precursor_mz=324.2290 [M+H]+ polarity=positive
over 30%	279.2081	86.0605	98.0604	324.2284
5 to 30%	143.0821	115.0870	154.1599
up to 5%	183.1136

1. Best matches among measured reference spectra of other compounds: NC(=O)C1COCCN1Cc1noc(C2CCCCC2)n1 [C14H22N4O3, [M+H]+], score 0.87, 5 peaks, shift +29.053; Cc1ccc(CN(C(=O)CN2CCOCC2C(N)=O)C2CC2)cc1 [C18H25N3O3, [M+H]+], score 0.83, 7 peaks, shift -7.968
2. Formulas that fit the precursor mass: C17H29N3O3 (+2.6 ppm), C17H29F4N (-5.8 ppm), C10H26FN9O2 (+7.3 ppm); 15 CHNOPSFCl formulas within 10 ppm
3. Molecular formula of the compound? C17H29N3O3
4. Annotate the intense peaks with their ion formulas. 279.2081 C16H27N2O2+, 98.0604 C5H8NO+, 86.0605 C4H8NO+
5. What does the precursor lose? CH3NO (formamide (or NH3 + CO)) to 279.2081
6. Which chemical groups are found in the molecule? amide; tertiary amine; morpholine
7. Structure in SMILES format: CC1CCC(N(C(=O)CN2CCOCC2C(N)=O)C2CC2)CC1
8. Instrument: Bruker timsTOF Pro 2
9. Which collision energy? stepped 20/40/60 eV
10. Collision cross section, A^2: 182.9
